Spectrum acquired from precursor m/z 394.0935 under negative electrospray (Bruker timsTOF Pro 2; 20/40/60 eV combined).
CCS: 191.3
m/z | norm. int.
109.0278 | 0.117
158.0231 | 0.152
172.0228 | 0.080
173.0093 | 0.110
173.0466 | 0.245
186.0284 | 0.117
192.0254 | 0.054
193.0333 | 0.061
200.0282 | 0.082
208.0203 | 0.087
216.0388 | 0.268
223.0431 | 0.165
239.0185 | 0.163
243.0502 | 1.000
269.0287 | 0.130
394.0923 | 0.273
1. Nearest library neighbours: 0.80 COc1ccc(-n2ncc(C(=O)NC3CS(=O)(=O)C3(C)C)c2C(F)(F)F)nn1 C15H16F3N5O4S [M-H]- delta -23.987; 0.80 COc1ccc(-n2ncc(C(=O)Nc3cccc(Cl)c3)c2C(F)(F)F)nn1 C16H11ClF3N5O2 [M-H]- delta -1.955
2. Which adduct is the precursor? [M-H]-
3. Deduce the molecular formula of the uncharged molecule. C17H13F4N5O2
4. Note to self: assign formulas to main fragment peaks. 269.0287 C10H4F3N4O2-; 243.0502 C9H6F3N4O-; 239.0185 C9H2F3N4O-; 193.0333 C8H3F2N4-; 173.0466 C8H5N4O-
5. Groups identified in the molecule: amide; methoxy; benzene ring; pyrazole; trifluoromethyl; aryl fluoride
6. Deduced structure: COc1ccc(-n2ncc(C(=O)Nc3cccc(F)c3C)c2C(F)(F)F)nn1
